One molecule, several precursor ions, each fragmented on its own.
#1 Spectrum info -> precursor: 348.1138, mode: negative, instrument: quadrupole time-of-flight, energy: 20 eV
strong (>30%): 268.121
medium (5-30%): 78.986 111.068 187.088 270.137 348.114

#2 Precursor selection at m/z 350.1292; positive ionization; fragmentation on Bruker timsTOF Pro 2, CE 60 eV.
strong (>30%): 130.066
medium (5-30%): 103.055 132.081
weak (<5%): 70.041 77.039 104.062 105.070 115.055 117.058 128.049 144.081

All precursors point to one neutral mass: 349.1211 from 348.1138 as [M-H]-, 349.1219 from 350.1292 as [M+H]+.
Predicted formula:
C15H19N5O3S
Q: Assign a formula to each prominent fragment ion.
from the [M-H]- precursor, 270.137 C14H16N5O-; 268.121 C14H14N5O-; 187.088 C11H11N2O-; 111.068 C4H7N4-; 78.986 CH3O2S-
Library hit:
2-methanesulfonyl-N-methyl-N-[(4H-1,2,4-triazol-3-yl)methyl]-1,2,3,4-tetrahydroisoquinoline-3-carboxamide
Can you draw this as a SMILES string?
CN(Cc1nnc[nH]1)C(=O)C1Cc2ccccc2CN1S(C)(=O)=O
